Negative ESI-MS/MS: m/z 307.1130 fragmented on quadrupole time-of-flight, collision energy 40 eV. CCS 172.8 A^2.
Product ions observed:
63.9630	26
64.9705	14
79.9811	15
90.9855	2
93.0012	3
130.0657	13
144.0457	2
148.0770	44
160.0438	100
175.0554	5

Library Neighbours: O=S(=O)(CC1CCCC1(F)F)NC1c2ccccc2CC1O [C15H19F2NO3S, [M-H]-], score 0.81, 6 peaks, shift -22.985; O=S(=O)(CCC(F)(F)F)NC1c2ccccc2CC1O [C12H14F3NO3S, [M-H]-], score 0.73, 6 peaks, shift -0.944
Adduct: [M-H]-
Formula: C15H20N2O3S
Precursor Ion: C15H19N2O3S-
Smiles: O=S(=O)(CCC(C)(C)C#N)NC1c2ccccc2CC1O
Name: 3-cyano-N-[(1S,2R)-2-hydroxy-2,3-dihydro-1H-inden-1-yl]-3,3-dimethylpropane-1-sulfonamide
